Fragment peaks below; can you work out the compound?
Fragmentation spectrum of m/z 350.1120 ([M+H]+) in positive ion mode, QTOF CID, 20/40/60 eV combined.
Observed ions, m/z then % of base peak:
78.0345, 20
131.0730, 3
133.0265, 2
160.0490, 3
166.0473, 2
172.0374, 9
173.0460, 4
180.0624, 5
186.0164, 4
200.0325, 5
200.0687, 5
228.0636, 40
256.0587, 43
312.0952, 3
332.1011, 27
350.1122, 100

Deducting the [M+H]+ adduct from the precursor gives 350.1120 - 1.0073 = 349.1047 Da.
Of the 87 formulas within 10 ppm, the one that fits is C17H14F3N3O2 (+2.6 ppm, RDBE 11).
With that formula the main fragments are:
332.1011 C17H13F3N3O+, loss of water (H2O)
256.0587 C12H9F3NO2+, loss of C5H6N2
228.0636 C11H9F3NO+, loss of C6H6N2O
200.0687 C10H9F3N+, loss of C7H6N2O2
200.0325 C9H5F3NO+, loss of C8H10N2O
186.0164 C8H3F3NO+, loss of C9H12N2O
180.0624 C10H8F2N+, loss of C7H7FN2O2
172.0374 C8H5F3N+, loss of C9H10N2O2
131.0730 C9H9N+, loss of C8H6F3N2O2
Fragment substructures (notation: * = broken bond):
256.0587 *C(=O)c1cc(N2CCCC2=O)cc(C(F)(F)F)c1
228.0636 *c1cc(N2CCCC2=O)cc(C(F)(F)F)c1
186.0164 *NC(=O)c1cc(*)cc(C(F)(F)F)c1
Annotated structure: 3-(2-oxopyrrolidin-1-yl)-N-(pyridin-2-yl)-5-(trifluoromethyl)benzamide (C17H14F3N3O2), FC(F)(F)c1cc(C(=O)Nc2ccccn2)cc(N2CCCC2=O)c1
